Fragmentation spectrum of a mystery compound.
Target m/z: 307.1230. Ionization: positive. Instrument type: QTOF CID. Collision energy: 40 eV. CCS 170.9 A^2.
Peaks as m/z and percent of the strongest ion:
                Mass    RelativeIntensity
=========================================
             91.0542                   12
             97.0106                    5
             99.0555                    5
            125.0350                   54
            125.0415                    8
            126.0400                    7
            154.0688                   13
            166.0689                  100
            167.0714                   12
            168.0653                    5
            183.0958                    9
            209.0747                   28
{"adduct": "[M+H]+", "formula": "C14H18N4O2S", "groups": "urea, thiazole", "smiles": "Cc1cc(NC(=O)NCC2CCCc3sc(C)nc32)no1"}
